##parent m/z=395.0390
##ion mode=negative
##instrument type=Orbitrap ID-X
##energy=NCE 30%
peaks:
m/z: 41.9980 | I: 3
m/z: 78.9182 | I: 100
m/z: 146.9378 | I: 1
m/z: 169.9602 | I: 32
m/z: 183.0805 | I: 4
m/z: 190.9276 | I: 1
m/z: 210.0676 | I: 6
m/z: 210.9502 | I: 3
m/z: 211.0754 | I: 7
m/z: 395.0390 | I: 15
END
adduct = [M-H]-
neutral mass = 396.0473
formula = C20H17BrN2O2
smiles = O=C(NNc1ccccc1Br)C(O)(c1ccccc1)c1ccccc1
